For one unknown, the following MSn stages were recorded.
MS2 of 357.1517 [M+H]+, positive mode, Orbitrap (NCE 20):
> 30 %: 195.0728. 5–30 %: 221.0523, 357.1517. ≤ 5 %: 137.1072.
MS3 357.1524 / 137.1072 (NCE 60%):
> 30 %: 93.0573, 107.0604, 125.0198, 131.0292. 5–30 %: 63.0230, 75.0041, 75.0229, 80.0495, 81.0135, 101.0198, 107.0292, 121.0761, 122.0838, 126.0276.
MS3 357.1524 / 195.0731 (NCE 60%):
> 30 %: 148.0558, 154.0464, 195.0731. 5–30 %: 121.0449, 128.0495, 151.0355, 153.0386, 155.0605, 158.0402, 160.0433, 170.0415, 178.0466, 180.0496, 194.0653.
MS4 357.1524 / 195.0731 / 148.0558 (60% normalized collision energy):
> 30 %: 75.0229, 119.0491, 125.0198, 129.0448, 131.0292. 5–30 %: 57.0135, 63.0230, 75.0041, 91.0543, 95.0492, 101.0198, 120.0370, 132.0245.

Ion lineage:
C19H19F2N4O+, minus C11H6F2N2O gives C8H13N2+
C19H19F2N4O+, minus C9H10N2O gives C10H9F2N2+, minus CH2FN gives C9H7FN+
1. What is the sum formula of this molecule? C19H18F2N4O
2. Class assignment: Quinolines and derivatives / Haloquinolines
3. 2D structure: c1c(F)cc2c(NC(=O)Nc3ccc(N(C)C)cc3)cc(C)nc2c1F
